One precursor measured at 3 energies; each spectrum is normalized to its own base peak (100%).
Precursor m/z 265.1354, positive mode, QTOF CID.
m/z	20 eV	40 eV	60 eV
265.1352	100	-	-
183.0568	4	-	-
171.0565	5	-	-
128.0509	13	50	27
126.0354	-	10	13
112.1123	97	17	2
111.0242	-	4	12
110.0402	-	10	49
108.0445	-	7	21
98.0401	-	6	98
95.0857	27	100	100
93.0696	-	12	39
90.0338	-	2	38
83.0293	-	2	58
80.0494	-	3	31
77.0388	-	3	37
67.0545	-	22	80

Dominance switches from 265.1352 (C14H18FN2O2+) to 95.0857 (C7H11+) across the collision energy range.
1. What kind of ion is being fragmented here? [M+H]+
2. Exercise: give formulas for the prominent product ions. 112.1123 C7H14N+; 110.0402 C6H5FN+; 95.0857 C7H11+; 93.0696 C7H9+; 90.0338 C6H4N+; 80.0494 C5H6N+; 77.0388 C6H5+; 67.0545 C5H7+
3. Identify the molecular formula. C14H17FN2O2
4. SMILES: OC1(CNc2nc3c(F)cccc3o2)CCCCC1
